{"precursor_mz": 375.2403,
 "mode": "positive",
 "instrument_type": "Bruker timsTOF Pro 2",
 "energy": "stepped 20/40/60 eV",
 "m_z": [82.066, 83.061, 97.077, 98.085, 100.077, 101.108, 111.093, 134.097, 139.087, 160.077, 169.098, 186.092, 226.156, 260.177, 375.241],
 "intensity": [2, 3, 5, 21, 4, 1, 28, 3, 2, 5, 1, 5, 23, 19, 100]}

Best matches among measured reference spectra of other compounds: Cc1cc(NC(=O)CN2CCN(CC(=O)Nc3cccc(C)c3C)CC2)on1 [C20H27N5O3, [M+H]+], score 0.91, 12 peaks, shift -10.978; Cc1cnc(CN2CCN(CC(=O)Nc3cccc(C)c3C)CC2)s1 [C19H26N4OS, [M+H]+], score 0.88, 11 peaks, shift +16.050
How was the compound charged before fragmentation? [M+H]+
What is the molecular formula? C20H30N4O3
Main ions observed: 226.156 C11H20N3O2+; 111.093 C6H11N2+; 98.085 C5H10N2+
Give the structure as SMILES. C1COCCN1C(=O)CN1CCN(CC(=O)Nc2ccc(C)c(C)c2)CC1
Name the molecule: N-(3,4-dimethylphenyl)-2-{4-[2-(morpholin-4-yl)-2-oxoethyl]piperazin-1-yl}acetamide
